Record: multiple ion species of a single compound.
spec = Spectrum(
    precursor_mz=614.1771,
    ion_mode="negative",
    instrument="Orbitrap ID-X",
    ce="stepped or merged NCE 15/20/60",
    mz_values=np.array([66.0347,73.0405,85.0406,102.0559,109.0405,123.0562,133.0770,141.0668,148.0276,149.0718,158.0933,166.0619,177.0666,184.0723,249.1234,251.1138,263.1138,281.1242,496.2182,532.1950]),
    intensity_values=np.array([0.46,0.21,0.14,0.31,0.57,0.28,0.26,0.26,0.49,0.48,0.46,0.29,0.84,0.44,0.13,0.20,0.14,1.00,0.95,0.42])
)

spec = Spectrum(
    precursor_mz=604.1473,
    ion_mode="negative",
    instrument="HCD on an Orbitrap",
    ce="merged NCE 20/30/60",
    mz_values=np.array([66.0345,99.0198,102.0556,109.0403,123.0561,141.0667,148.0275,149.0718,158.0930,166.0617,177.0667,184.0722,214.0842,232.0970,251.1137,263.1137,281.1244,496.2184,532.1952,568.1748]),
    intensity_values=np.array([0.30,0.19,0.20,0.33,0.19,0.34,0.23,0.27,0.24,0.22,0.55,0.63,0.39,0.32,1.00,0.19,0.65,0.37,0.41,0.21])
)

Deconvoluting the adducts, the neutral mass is 569.1789 from 614.1771 as [M+HCOO]-; 569.1779 from 604.1473 as [M+Cl]-.
FORMULA: C25H33Cl2N5O6
FRAGMENTS: from the [M+Cl]- precursor, 532.1952 C25H31ClN5O6-; 496.2184 C25H30N5O6-
CLASS: Organic acids and derivatives > Peptidomimetics > Hybrid peptides
NP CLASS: Amino acids and Peptides; Oligopeptides
NAME: actinc
SMILES: N12CC(Cl)C(Cl)C1C(=O)NC(CC)C(=O)NC(CO)C(=O)NC(c1ccccc1)CC(=O)NC(CC)C2=O
